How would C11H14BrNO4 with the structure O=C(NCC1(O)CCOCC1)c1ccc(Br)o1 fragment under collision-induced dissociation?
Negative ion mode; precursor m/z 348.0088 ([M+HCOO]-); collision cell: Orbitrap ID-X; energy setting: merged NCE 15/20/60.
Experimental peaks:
mass_to_charge: [302.0027, 78.9182, 44.9976, 41.9980, 156.0657]
rel: [100.0, 34.4, 21.6, 18.8, 6.6]
